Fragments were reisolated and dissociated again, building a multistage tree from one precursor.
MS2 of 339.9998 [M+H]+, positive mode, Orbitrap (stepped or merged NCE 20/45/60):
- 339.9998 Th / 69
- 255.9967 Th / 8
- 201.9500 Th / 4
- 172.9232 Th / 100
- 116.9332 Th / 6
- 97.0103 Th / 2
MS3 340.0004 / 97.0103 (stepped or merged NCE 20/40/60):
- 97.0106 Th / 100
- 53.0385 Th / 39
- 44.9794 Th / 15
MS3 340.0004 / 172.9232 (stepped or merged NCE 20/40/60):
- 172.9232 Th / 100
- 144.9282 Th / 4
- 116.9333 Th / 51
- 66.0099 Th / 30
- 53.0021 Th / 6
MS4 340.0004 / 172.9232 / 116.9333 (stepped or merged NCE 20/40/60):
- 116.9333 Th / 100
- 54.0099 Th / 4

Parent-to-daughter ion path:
C14H15BrNO2S+, minus C9H10BrNO2 gives C5H5S+
C14H15BrNO2S+, minus C9H13NS gives C5H2BrO2+, minus C2O2 gives C3H2Br+
{"formula": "C14H14BrNO2S", "smiles": "O=C(c1ccc(Br)o1)N1CCC(c2cccs2)CC1"}
